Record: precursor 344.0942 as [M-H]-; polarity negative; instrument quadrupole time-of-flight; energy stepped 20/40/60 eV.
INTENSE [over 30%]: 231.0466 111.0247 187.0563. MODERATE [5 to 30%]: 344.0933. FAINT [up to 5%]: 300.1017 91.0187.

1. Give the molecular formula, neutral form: C18H16FNO5
2. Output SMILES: O=C(O)C1COCCN1C(=O)c1ccc(Oc2cccc(F)c2)cc1
3. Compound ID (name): 4-[4-(3-fluorophenoxy)benzoyl]morpholine-3-carboxylic acid
